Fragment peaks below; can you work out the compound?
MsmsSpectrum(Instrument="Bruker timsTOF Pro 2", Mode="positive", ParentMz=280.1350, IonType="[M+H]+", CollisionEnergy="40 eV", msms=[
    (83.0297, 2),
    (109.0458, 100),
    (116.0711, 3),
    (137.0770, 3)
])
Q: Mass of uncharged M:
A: 279.1271
Q: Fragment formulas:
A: 137.0770 C9H10F+; 109.0458 C7H6F+
Q: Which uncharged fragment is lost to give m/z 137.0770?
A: C6H9NO3
Q: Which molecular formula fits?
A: C15H18FNO3
Q: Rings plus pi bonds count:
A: 7
Q: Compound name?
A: 2-{N-cyclopropyl-2-[(2-fluorophenyl)methyl]propanamido}acetic acid
Q: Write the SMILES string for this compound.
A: CC(Cc1ccccc1F)C(=O)N(CC(=O)O)C1CC1
